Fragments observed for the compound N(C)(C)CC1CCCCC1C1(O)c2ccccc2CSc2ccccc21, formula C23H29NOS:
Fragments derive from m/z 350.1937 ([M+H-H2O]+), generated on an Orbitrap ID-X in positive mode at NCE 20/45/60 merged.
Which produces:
mz_array <- c(58.065, 110.096, 123.026, 124.112, 129.069, 178.078, 211.057, 222.050, 223.057, 235.054, 350.194)
intensity_array <- c(59, 8, 10, 10, 8, 28, 20, 10, 23, 10, 100)
